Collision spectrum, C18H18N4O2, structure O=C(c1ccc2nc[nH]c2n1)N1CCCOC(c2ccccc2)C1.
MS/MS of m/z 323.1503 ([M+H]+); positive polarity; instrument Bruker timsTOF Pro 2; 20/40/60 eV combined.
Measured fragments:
Faint: 91.0298 105.0704 [C8H9+] 130.0657 [C9H8N+] 132.0811 [C9H10N+] 136.0511 145.0513 [C7H5N4+]
Moderate: 146.0354 [C7H4N3O+] 160.1126 [C11H14N+] 175.0619 [C8H7N4O+] 323.1510 [C18H19N4O2+]
Intense: 118.0407 [C6H4N3+] 203.0933 [C10H11N4O+]
CCS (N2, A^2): 171.8
